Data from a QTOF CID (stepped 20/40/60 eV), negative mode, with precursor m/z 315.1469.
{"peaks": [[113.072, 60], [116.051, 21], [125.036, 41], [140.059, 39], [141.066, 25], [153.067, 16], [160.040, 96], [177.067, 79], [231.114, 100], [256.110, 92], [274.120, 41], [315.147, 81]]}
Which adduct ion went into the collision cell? [M-H]-
What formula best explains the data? C16H20N4O3
Parent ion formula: C16H19N4O3-
Which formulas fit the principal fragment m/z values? 231.114 C13H15N2O2-; 177.067 C9H9N2O2-; 160.040 C9H6NO2-; 153.067 C7H9N2O2-; 125.036 C5H5N2O2-; 116.051 C8H6N-
SMILES: Cc1noc(C(NC(=O)CNC(=O)c2ccccc2)C(C)C)n1
